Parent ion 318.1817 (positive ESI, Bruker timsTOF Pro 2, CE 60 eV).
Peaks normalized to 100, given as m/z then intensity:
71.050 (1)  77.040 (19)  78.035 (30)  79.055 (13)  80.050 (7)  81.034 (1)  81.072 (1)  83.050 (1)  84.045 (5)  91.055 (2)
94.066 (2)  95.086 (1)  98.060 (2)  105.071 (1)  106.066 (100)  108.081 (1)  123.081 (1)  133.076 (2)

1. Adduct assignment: [M+H]+
2. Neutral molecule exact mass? 317.1739
3. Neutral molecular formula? C17H23N3O3
4. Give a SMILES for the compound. CCc1cccnc1C(=O)NC1CCC(=O)NC1C1CCCO1
